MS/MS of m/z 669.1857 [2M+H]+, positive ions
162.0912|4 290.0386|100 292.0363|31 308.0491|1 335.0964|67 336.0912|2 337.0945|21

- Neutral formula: C17H16ClFN2O2
- Rings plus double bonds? 10
- What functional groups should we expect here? amide; benzene ring; aryl fluoride; aryl chloride
- Compound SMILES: CCNC(=O)c1cccc(CNC(=O)c2cc(Cl)ccc2F)c1
- Name: 5-chloro-N-{[3-(ethylcarbamoyl)phenyl]methyl}-2-fluorobenzamide
- MS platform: Bruker timsTOF Pro 2
- CE: 40 eV
- CCS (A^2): 238.6
